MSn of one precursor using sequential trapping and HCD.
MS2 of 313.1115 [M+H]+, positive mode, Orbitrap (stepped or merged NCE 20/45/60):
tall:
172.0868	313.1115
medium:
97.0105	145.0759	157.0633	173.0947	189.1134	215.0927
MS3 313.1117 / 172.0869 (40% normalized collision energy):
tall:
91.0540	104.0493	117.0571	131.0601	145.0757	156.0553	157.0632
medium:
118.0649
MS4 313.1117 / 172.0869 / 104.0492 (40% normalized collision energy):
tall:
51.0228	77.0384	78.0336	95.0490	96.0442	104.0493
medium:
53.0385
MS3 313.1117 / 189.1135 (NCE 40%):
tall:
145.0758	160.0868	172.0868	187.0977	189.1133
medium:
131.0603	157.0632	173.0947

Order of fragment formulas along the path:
C16H17N4OS+, minus C6H7NOS gives C10H10N3+
C16H17N4OS+, minus C6H4OS gives C10H13N4+
formula: C16H16N4OS
smiles: Cn1cc(-c2cncc(CNC(=O)Cc3ccsc3)c2)cn1
